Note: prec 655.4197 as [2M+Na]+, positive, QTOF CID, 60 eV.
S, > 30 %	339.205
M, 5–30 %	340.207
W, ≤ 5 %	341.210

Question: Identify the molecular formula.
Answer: C19H28N2O2
Question: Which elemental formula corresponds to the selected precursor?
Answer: C38H56N4NaO4+
